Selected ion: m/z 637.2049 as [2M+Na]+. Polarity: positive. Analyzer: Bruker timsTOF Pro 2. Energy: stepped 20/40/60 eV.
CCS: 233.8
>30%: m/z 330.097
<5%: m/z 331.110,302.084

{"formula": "C16H13N5O2", "fragments": "330.097 C16H13N5NaO2+"}
